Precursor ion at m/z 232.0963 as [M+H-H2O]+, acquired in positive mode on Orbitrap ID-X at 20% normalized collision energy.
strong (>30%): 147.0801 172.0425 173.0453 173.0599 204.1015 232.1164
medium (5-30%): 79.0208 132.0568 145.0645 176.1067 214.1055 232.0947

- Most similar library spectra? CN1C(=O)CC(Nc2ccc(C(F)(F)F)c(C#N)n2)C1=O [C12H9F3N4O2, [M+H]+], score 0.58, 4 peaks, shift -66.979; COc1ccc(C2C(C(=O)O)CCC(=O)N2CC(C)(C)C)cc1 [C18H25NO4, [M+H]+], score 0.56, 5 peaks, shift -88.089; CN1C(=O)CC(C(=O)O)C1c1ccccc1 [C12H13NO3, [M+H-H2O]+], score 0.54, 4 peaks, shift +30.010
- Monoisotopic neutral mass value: 249.1001
- Which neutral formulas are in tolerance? C11H17F2NOS (-1.2 ppm), C13H15NO4 (-2.1 ppm), C8H15F4NO3 (+3.1 ppm); 6 CHNOPSFCl formulas within 5 ppm
- Suggest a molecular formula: C13H15NO4
- What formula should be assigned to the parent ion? C13H14NO3+
- How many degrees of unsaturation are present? 7
- Molecular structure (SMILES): COc1ccc(C2C(C(=O)O)CC(=O)N2C)cc1
